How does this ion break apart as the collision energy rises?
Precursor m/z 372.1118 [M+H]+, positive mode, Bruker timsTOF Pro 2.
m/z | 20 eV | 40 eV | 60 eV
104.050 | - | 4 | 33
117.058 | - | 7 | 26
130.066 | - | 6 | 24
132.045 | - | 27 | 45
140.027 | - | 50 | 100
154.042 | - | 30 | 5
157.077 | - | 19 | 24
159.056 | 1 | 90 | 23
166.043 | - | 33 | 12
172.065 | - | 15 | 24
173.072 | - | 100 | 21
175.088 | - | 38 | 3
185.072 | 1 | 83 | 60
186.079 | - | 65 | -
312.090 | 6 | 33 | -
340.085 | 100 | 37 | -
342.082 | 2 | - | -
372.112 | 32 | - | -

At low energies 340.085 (C18H15ClN3O2+) dominates the spectrum; 140.027 (C7H7ClN+) does so at high energies.
1. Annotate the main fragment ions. 340.085 C18H15ClN3O2+, 312.090 C17H15ClN3O+, 166.043 C9H9ClN+, 157.077 C10H9N2+, 154.042 C8H9ClN+, 140.027 C7H7ClN+, 132.045 C8H6NO+, 130.066 C9H8N+
2. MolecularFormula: C19H18ClN3O3
3. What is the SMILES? COCc1nc2cc(NC3CCN(c4cccc(Cl)c4)C3=O)ccc2o1
